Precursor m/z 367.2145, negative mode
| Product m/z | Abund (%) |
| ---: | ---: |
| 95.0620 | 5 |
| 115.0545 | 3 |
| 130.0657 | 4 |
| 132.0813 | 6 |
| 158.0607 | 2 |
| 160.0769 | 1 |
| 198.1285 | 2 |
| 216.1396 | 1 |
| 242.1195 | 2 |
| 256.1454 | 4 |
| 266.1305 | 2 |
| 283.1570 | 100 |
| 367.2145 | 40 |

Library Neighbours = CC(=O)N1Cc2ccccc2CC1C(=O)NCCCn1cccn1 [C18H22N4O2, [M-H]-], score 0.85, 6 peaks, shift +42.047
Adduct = [M-H]-
Formula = C21H28N4O2
Precursor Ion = C21H27N4O2-
Rdbe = 10
Smiles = Cc1cc(CNC(=O)C2Cc3ccccc3CN2C(=O)CC(C)C)n(C)n1
Instrument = Bruker timsTOF Pro 2
Collision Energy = stepped 20/40/60 eV
Ccs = 193.8
